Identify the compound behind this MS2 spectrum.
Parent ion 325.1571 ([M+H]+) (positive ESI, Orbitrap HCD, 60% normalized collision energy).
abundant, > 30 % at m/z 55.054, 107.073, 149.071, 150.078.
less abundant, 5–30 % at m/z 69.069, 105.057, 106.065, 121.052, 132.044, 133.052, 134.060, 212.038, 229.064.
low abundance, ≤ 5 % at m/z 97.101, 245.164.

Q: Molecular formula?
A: C16H24N2O3S
Q: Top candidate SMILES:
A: CN(c1ccc(C(=O)NC2CCCCCC2)cc1)S(C)(=O)=O
Q: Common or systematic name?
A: N-cycloheptyl-4-[methyl(methylsulfonyl)amino]benzamide
